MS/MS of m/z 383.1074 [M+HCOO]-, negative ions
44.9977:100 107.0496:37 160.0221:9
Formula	C19H18N2O2S
Fragments	160.0221 C9H6NS-, 107.0496 C7H7O-
Smiles	Cc1ccccc1OCC(=O)NCc1cncc(-c2ccsc2)c1
Instrument	Orbitrap ID-X
Collision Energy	NCE 60%
